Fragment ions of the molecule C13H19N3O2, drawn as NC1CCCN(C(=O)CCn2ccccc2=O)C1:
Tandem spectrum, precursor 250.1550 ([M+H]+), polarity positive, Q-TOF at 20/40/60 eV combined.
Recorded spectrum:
# mass/charge I(rel) Ion
78.034 0.05 C5H4N+
84.081 0.69 C5H10N+
96.045 0.52 C5H6NO+
137.108 0.03 C8H13N2+
138.092 0.82 C8H12NO+
150.056 1.00 C8H8NO2+
155.118 0.93 C8H15N2O+
250.156 0.19 C13H20N3O2+
